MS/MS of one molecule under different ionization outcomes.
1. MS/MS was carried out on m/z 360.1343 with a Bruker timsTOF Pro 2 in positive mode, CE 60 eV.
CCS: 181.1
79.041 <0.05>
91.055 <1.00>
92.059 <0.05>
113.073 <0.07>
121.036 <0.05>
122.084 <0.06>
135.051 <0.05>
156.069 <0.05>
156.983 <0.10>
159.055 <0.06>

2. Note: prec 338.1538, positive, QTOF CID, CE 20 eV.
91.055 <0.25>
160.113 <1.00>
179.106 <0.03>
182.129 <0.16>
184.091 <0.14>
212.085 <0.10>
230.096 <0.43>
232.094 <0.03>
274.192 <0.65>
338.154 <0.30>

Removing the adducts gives 337.1451 from 360.1343 as [M+Na]+; 337.1465 from 338.1538 as [M+H]+.
1. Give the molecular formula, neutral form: C16H23N3O3S
2. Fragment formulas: from the [M+H]+ precursor, 230.096 C9H16N3O2S+; 212.085 C9H14N3OS+; 182.129 C9H16N3O+; 91.055 C7H7+
3. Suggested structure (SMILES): O=C(C1CCCN1S(=O)(=O)Cc1ccccc1)N1CCNCC1
